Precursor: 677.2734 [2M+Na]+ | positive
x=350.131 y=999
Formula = C15H22FN3O2S
Instrument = Bruker timsTOF Pro 2
Collision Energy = 40 eV
Ccs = 254.4
